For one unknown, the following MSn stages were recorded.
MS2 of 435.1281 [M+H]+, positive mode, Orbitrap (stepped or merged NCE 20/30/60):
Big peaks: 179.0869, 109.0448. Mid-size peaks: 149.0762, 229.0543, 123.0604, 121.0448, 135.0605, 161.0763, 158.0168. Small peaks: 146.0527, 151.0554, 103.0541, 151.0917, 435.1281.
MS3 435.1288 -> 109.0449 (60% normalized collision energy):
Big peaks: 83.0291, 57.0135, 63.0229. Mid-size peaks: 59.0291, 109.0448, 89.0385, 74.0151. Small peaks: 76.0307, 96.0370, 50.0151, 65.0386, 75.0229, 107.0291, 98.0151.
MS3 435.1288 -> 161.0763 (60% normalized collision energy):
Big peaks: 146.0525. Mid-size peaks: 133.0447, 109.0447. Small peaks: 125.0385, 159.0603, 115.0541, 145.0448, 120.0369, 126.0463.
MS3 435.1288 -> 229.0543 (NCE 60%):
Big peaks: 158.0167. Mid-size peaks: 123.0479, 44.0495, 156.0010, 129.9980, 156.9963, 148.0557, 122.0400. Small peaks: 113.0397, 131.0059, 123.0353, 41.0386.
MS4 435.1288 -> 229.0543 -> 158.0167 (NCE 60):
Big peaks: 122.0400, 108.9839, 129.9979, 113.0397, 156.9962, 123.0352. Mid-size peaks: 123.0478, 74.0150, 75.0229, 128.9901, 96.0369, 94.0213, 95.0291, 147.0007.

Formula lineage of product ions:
C22H22ClF2N2O3+ -(C15H16ClFN2O3)-> C7H6F+
C22H22ClF2N2O3+ -(C11H12ClFN2O3)-> C11H10F+
C22H22ClF2N2O3+ -(C12H11FO2)-> C10H11ClFN2O+ -(C3H5NO)-> C7H6ClFN+
Formula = C22H21ClF2N2O3
Smiles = c1(F)cc(N2CCC(NC(=O)C3(c4ccc(F)cc4)CCOCC3)C2=O)ccc1Cl
Name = N-[1-(4-chloro-3-fluorophenyl)-2-oxopyrrolidin-3-yl]-4-(4-fluorophenyl)oxane-4-carboxamide
